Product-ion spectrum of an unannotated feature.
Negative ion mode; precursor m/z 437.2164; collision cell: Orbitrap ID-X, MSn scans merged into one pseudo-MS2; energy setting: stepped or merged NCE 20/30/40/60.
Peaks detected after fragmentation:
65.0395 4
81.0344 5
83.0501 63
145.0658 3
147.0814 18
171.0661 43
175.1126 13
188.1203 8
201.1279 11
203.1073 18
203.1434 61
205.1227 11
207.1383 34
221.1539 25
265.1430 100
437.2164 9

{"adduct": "[M-H]-", "neutral_mass": "438.2254", "precursor_ion": "C23H33O8-", "fragments": "265.1430 C15H21O4-, 221.1539 C14H21O2-, 207.1383 C13H19O2-, 203.1434 C14H19O-, 203.1073 C13H15O2-, 175.1126 C12H15O-, 171.0661 C8H11O4-, 83.0501 C5H7O-", "formula": "C23H34O8", "rdbe": "7", "groups": "carboxylic acid; ester; alcohol", "smiles": "CC(O)C(O)C=CC=CC(=O)OC1C=C(C(=O)O)C(O)(CO)C2(C)CCCC(C)(C)C12"}
